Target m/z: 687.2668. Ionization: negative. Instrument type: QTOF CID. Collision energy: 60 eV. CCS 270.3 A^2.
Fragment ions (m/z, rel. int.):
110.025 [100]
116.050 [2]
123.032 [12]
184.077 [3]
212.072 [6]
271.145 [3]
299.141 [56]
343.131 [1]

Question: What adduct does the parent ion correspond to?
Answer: [2M-H]-
Question: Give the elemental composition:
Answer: C18H20N2O5
Question: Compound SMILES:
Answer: C1COCCN1C(CNC(=O)c1cc(C(=O)O)co1)c1ccccc1
